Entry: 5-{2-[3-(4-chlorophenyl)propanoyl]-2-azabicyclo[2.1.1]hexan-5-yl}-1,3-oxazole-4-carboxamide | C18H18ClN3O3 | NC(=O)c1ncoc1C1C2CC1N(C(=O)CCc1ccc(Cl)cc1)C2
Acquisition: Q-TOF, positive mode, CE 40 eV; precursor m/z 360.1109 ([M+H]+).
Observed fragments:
ProductMz = 92.050 110.024 125.016 127.051 134.024 137.072 139.032 149.072 151.051 176.083 177.067 194.093
Intensity = 296 431 380 218 652 302 492 239 793 239 699 999
ann = [C6H6N+] [C5H4NO2+] [C7H6Cl+] [C5H7N2O2+] [C7H4NO2+] [C7H9N2O+] [C8H8Cl+] - - - [C9H9N2O2+] [C9H12N3O2+]
CCS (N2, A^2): 170.3
